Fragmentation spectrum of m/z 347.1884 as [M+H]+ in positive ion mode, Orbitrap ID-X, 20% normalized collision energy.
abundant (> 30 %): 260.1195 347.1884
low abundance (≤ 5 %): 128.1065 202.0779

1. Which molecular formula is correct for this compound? C18H23FN4O2
2. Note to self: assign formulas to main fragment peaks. 260.1195 C14H15FN3O+
3. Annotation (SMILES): Cc1nc2cc(F)cc(C(=O)NC(C)CN3CCOCC3)c2nc1C
